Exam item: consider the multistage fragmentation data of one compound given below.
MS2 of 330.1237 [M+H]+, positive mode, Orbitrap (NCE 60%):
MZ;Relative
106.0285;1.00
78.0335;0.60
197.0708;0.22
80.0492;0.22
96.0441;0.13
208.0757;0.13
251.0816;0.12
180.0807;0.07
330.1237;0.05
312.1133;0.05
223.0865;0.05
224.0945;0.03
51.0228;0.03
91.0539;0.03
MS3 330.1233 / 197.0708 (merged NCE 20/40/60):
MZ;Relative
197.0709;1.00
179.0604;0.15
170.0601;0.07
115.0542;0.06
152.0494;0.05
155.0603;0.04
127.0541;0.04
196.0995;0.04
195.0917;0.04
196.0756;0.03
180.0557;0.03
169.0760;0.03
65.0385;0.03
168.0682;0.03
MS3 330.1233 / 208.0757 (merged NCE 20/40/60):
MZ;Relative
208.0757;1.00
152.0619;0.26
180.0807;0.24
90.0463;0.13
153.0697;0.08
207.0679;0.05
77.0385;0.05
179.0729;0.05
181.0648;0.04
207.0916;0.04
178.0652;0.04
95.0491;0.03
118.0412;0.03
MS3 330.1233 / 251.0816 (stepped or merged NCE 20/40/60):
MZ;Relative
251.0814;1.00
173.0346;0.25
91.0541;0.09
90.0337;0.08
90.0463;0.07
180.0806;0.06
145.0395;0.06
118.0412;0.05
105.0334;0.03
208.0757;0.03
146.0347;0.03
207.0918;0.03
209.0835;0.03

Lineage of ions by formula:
C20H16N3O2+, minus C8H7NO gives C12H9N2O+
C20H16N3O2+, minus C6H6N2O gives C14H10NO+
C20H16N3O2+, minus C5H5N gives C15H11N2O2+
1. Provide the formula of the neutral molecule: C20H15N3O2
2. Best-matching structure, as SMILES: c1(NC(=O)c2cccnc2)ccc(N2Cc3ccccc3C2=O)cc1
